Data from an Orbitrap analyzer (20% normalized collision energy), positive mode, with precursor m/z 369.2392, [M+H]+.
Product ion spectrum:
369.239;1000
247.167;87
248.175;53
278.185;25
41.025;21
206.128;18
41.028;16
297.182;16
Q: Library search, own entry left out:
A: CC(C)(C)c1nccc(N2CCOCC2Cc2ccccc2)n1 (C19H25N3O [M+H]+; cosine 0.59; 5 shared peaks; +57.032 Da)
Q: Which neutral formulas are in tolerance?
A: C12H32N8O3S (+0.3 ppm), C20H28N6O (-1.5 ppm), C12H30ClFN10 (-2.2 ppm), C18H37ClO5 (-2.8 ppm); 19 CHNOPSFCl formulas within 5 ppm
Q: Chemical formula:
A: C20H28N6O
Q: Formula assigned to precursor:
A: C20H29N6O+
Q: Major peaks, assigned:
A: 247.167 C12H19N6+
Q: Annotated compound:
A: Aftin-4
Q: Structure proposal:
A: CCC(CO)Nc1nc(N(C)Cc2ccccc2)c2ncn(C(C)C)c2n1
